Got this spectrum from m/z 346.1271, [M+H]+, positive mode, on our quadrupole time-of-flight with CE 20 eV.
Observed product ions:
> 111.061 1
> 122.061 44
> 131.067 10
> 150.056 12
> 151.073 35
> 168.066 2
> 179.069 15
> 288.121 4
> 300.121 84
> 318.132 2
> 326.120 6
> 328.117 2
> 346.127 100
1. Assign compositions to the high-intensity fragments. 300.121 C15H17F3NO2+, 179.069 C8H10F3O+, 151.073 C7H10F3+
2. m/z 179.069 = C8H10F3O+
3. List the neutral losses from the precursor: CH2O2 (formic acid (or H2O + CO)) to 300.121
4. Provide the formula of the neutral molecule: C16H18F3NO4
5. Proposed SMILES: O=C(O)COc1cccc(NC(=O)C2CCCCC2C(F)(F)F)c1
